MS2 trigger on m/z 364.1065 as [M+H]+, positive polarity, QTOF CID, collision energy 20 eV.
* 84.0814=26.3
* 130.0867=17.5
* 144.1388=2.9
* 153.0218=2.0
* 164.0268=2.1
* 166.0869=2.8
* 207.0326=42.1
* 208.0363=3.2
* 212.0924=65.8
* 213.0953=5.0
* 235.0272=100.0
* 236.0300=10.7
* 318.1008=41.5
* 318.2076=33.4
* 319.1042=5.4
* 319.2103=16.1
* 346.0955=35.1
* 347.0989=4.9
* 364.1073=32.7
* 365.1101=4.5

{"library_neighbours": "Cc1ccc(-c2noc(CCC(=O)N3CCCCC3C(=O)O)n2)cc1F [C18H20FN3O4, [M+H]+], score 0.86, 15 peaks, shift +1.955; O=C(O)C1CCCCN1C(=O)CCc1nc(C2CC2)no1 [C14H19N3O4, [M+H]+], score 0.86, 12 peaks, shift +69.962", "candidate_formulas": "C17H24Cl2FNS (+0.5 ppm), C14H19ClFN3O5 (-1.4 ppm), C17H18ClN3O4 (+1.8 ppm), C13H14ClN9O2 (+9.2 ppm); 108 CHNOPSFCl formulas within 10 ppm", "formula": "C17H18ClN3O4", "fragments": "346.0955 C17H17ClN3O3+; 318.1008 C16H17ClN3O2+; 235.0272 C11H8ClN2O2+; 207.0326 C10H8ClN2O+; 84.0814 C5H10N+", "diagnostic_ions": "84.0814 = tetrahydropyridinium (piperidine type)", "groups": "carboxylic acid; amide; benzene ring; piperidine; aryl chloride", "smiles": "O=C(O)C1CCCCN1C(=O)CCc1nc(-c2ccc(Cl)cc2)no1"}
